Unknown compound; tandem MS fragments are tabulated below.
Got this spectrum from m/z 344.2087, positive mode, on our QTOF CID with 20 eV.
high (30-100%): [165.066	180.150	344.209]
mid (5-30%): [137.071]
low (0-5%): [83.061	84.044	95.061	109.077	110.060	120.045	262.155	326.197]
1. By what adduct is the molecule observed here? [M+H]+
2. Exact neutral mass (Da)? 343.2008
3. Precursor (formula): C18H26N5O2+
4. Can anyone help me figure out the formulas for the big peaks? 326.197 C18H24N5O+; 180.150 C10H18N3+; 165.066 C8H9N2O2+; 137.071 C7H9N2O+; 83.061 C4H7N2+
5. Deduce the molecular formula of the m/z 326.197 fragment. C18H24N5O+
6. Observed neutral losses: H2O (water) to 326.197
7. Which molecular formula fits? C18H25N5O2
8. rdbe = 9
9. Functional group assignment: amide, pyrazole
10. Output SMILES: O=C(CCc1nc(C2CC2)no1)Nc1cc(CC2CCCCC2)n[nH]1
11. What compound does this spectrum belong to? N-[3-(cyclohexylmethyl)-1H-pyrazol-5-yl]-3-(3-cyclopropyl-1,2,4-oxadiazol-5-yl)propanamide
